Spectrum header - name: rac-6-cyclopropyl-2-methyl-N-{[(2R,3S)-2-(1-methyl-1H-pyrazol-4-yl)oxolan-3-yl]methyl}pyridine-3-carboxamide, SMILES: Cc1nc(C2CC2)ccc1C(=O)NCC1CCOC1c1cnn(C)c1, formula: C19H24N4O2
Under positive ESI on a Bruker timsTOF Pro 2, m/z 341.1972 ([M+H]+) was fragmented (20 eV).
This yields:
[83.0498,0.04] "C5H7O+"
[147.0924,0.02] "C9H11N2+"
[153.1027,0.42] "C8H13N2O+"
[160.0762,0.39] "C10H10NO+"
[165.1027,1.00] "C9H13N2O+"
[177.1028,0.09] "C10H13N2O+"
[178.0870,0.08]
[189.1029,0.81] "C11H13N2O+"
[259.1449,0.07] "C15H19N2O2+"
[312.1712,0.02] "C18H22N3O2+"
[341.1977,0.75] "C19H25N4O2+"
